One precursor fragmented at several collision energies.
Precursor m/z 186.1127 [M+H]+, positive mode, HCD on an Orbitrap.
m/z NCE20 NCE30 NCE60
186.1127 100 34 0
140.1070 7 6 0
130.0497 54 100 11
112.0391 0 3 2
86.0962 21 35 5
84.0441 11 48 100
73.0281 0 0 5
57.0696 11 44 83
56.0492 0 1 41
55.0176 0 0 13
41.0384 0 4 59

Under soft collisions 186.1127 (C9H16NO3+) leads; under hard collisions 84.0441 (C4H6NO+) leads.
- What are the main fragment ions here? 130.0497 C5H8NO3+; 86.0962 C5H12N+; 84.0441 C4H6NO+; 57.0696 C4H9+; 56.0492 C3H6N+; 55.0176 C3H3O+; 41.0384 C3H5+
- What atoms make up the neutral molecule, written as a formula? C9H15NO3
- Proposed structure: C1C(C(=O)O)CC(=O)N1CC(C)C
